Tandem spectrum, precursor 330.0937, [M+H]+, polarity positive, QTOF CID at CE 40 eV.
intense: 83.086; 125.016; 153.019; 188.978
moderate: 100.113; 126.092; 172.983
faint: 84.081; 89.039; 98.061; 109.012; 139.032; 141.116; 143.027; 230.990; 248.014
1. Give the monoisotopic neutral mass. 329.0852
2. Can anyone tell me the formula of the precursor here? C15H21ClNO3S+
3. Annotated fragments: 188.978 C7H6ClO2S+; 172.983 C7H6ClOS+; 141.116 C8H15NO+; 126.092 C7H12NO+; 125.016 C7H6Cl+; 100.113 C6H14N+; 84.081 C5H10N+; 83.086 C6H11+
4. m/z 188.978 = C7H6ClO2S+
5. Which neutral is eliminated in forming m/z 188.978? C8H15NO
6. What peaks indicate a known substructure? 125.016 = chlorobenzyl
7. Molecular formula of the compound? C15H20ClNO3S
8. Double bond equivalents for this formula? 6
9. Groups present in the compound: amide, sulfone, benzene ring, pyrrolidine, aryl chloride
10. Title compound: 2-(2-chloro-5-methylbenzenesulfonyl)-1-(2,2-dimethylpyrrolidin-1-yl)ethan-1-one
11. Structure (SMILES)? Cc1ccc(Cl)c(S(=O)(=O)CC(=O)N2CCCC2(C)C)c1
